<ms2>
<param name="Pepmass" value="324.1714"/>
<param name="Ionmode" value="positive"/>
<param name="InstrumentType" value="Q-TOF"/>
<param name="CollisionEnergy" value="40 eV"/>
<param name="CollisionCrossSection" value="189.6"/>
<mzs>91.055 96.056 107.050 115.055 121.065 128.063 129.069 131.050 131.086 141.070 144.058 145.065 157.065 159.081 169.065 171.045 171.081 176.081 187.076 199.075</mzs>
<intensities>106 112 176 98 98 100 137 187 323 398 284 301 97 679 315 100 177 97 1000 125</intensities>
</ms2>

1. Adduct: [M+H]+
2. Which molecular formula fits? C19H21N3O2
3. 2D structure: O=C(Nc1cnn(CC2CC2)c1)C1CC12CCOc1ccccc12
